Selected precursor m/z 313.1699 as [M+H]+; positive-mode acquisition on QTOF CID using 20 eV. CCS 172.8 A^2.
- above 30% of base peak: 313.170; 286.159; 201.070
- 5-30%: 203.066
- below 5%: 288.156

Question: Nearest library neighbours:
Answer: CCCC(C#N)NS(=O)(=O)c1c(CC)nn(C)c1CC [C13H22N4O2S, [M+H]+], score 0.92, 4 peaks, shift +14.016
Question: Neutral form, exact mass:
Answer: 312.1620
Question: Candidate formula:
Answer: C14H24N4O2S
Question: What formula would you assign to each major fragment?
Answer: 286.159 C13H24N3O2S+, 201.070 C8H13N2O2S+
Question: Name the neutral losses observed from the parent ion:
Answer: CHN (hydrogen cyanide) to 286.159
Question: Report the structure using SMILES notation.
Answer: CCc1nn(C)c(CC)c1S(=O)(=O)NC(C#N)C(C)(C)C
